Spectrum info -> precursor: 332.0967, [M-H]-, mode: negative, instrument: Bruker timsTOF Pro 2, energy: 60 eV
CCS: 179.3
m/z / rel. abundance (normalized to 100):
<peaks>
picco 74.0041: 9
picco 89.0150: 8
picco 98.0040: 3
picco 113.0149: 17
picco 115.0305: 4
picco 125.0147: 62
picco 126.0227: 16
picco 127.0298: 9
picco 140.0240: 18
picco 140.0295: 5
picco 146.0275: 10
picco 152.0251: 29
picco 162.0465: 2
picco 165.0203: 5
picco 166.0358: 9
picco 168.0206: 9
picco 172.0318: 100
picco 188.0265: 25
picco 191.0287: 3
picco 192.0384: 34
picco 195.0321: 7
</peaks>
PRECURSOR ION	C15H12F2N5O2-
FORMULA	C15H13F2N5O2
RDBE	11
SMILES	O=C1CCC(c2noc(-c3cccc4[nH]c(C(F)F)nc34)n2)CN1
